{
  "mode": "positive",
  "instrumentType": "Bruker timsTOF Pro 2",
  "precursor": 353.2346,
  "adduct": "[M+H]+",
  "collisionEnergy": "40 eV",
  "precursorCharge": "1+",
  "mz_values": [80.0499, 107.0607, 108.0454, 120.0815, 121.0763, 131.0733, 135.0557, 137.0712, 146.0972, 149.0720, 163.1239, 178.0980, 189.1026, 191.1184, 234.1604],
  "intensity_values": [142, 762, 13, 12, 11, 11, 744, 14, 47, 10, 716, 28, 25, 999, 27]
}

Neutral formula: C21H28N4O
Compound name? 4-[5-cyclopropyl-1-(2-methylpropyl)-1H-pyrazole-4-carbonyl]-1-methyl-2,3,4,5-tetrahydro-1H-1,4-benzodiazepine
Report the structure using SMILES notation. CC(C)Cn1ncc(C(=O)N2CCN(C)c3ccccc3C2)c1C1CC1
